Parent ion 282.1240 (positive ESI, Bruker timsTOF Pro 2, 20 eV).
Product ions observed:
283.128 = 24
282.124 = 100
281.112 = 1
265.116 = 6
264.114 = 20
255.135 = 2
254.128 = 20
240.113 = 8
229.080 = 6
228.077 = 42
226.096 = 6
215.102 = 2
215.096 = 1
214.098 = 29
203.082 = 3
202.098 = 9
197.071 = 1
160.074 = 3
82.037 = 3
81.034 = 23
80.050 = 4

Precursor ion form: [M+H-CH3OH]+. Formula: C17H19N3O3. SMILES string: COC(c1nc(-c2cccc(N3CCCC3=O)c2)no1)C1CC1.
